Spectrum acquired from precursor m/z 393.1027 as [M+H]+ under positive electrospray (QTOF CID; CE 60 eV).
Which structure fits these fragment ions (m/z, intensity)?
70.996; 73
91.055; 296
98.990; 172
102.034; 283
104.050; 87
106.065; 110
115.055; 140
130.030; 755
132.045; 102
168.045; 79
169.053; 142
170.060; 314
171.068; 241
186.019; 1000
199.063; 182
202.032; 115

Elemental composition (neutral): C20H16N4O3S. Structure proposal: Cc1cccc(NC(=O)c2oc3ccccc3c2NC(=O)c2snnc2C)c1.
